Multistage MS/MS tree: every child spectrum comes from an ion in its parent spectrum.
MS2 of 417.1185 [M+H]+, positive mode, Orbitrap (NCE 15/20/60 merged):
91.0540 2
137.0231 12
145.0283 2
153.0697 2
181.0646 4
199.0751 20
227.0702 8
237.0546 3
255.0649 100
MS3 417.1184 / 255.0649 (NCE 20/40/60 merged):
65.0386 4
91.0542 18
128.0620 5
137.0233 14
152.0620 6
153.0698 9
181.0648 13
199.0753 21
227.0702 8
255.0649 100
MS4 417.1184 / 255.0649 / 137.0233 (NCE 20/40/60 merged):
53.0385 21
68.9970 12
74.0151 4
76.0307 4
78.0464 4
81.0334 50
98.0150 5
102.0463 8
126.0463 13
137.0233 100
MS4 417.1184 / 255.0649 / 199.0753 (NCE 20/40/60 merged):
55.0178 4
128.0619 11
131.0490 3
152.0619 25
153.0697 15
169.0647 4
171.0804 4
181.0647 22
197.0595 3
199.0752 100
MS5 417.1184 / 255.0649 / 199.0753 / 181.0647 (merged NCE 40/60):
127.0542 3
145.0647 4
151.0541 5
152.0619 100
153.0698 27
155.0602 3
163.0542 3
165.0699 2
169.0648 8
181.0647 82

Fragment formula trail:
C21H21O9+, minus C6H10O5 gives C15H11O4+, minus C2O2 gives C13H11O2+, minus H2O gives C13H9O+
- Suggest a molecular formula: C21H20O9
- Biosynthetic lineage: Shikimates and Phenylpropanoids / Isoflavonoids / Isoflavones
- Connectivity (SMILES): O=c1c(-c2ccc(O)cc2)coc2cc(OC3OC(CO)C(O)C(O)C3O)ccc12
- Identify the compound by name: Daidzin
- Which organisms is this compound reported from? Glycine max, Pueraria montana and 27 more
